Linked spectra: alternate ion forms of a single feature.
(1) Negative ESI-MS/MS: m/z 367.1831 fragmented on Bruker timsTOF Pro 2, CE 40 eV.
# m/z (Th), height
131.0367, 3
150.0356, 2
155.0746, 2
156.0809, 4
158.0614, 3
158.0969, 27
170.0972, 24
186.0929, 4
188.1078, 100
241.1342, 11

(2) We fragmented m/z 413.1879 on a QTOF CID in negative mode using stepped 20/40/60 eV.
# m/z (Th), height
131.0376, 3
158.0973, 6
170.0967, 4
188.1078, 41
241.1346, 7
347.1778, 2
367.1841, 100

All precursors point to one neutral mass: 368.1904 from 367.1831 as [M-H]-; 368.1897 from 413.1879 as [M+HCOO]-.
Formula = C22H25FN2O2
Fragments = from the [M-H]- precursor, 241.1342 C15H17N2O-, 188.1078 C12H14NO-, 170.0972 C12H12N-, 158.0969 C11H12N-, 156.0809 C11H10N-
Smiles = CC(C(=O)NCc1ccccc1F)N1CC2(CCOCC2)c2ccccc21
